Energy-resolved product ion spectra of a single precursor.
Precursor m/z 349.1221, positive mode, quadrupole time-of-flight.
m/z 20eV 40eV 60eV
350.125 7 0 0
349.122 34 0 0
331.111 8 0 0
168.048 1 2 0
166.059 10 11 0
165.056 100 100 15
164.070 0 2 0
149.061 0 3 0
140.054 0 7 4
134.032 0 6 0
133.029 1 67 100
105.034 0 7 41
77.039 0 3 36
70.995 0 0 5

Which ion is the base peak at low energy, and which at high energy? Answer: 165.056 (C9H9O3+) and 133.029 (C8H5O2+), respectively.
Adduct: [M+H]+
Fragments: 165.056 C9H9O3+, 133.029 C8H5O2+, 105.034 C7H5O+, 77.039 C6H5+
Formula: C17H20N2O4S
Smiles: COc1ccc(CNC(=O)Cc2csc(C(C)C)n2)cc1C(=O)O
